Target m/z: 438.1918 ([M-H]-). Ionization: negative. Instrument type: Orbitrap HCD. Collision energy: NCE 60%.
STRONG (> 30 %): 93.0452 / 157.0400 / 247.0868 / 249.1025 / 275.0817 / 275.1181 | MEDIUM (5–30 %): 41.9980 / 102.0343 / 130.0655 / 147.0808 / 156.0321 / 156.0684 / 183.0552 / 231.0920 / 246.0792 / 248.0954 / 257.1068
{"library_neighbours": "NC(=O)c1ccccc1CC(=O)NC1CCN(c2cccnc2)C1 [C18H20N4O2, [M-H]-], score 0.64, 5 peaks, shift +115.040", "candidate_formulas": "C23H31F2NO3S (-0.4 ppm), C14H33F3N5O3PS (-0.7 ppm), C26H25N5O2 (-4.0 ppm), C19H34ClNO8 (+4.1 ppm); 62 CHNOPSFCl formulas within 5 ppm", "formula": "C26H25N5O2", "fragments": "275.0817 C17H11N2O2-; 249.1025 C16H13N2O-; 247.0868 C16H11N2O-; 231.0920 C16H11N2-; 157.0400 C9H5N2O-; 130.0655 C9H8N-; 93.0452 C5H5N2-; 41.9980 CNO-", "diagnostic_ions": "41.9980 = cyanate", "smiles": "N(C(=O)c1cccc(C)c1)c1c(C(=O)N2CCN(c3ccccn3)CC2)[nH]c2ccccc12"}
